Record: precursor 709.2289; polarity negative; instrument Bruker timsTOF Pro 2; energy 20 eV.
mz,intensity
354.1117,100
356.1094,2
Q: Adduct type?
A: [2M-H]-
Q: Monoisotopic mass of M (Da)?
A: 355.1187
Q: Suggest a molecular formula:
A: C17H22ClNO5
Q: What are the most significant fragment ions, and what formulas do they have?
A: 354.1117 C17H21ClNO5-
